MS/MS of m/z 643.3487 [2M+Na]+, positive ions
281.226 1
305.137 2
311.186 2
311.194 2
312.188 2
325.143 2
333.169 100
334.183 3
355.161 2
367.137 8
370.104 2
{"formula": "C18H22N4O", "groups": "amide, benzene ring", "smiles": "O=C(NCCc1nncn1C1CC1)C1(c2ccccc2)CCC1", "name": "N-[2-(4-cyclopropyl-4H-1,2,4-triazol-3-yl)ethyl]-1-phenylcyclobutane-1-carboxamide", "instrument": "Bruker timsTOF Pro 2", "collision_energy": "40 eV", "ccs": "253.8"}
